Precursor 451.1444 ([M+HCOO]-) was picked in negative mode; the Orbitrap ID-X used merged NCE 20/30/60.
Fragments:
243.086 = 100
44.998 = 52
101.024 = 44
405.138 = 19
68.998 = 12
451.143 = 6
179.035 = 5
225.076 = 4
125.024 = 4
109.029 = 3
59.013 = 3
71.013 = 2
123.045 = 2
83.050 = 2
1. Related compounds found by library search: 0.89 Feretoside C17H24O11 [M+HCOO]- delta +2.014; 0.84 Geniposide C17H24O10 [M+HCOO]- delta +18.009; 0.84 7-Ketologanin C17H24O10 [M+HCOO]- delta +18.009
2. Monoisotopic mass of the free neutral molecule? 406.1475
3. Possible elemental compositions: C20H16F2N8 (-1.0 ppm), C17H26O11 (-3.2 ppm), C14H21ClF2N8O2 (+4.4 ppm); 80 CHNOPSFCl formulas within 5 ppm
4. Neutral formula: C17H26O11
5. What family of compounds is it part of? Prenol lipids / Terpene glycosides
6. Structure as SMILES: C1(OC2OC(CO)C(O)C(O)C2O)OC=C(C(=O)OC)C2C(O)CC(C)(O)C12
7. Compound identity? Shanzhiside methyl ester
8. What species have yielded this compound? Barleria lupulina, Lamium amplexicaule, Phlomoides rotata, Phlomoides tuberosa, among others
